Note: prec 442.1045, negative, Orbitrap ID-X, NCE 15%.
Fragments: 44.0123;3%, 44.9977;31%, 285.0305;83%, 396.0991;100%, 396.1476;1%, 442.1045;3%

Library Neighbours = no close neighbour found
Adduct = [M+HCOO]-
Formula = C18H18F3N3O2S
Fragments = 396.0991 C18H17F3N3O2S-
Smiles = O=C(NCc1cccc(C(F)(F)F)c1)c1csc(C(=O)NC2CCCC2)n1
Name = N2-CYCLOPENTYL-N4-{[3-(TRIFLUOROMETHYL)PHENYL]METHYL}-1,3-THIAZOLE-2,4-DICARBOXAMIDE
